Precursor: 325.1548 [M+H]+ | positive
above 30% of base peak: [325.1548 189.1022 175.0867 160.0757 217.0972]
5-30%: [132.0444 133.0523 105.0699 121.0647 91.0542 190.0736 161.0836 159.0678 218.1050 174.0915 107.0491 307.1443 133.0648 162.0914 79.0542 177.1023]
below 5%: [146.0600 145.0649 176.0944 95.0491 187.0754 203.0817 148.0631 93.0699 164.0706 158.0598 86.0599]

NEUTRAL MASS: 324.1474
CANDIDATE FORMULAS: C19H20N2O3 (+0.4 ppm), C11H22ClFN6O2 (-0.5 ppm), C16H24ClF3O (+2.3 ppm), C7H20F4N8S (+2.3 ppm); 21 CHNOPSFCl formulas within 5 ppm
FORMULA: C19H20N2O3
SMILES: Cc1ccc(OCC(=O)NN=C2CCOc3c(C)cccc32)cc1
INSTRUMENT: Orbitrap ID-X
COLLISION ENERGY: merged NCE 20/30/60
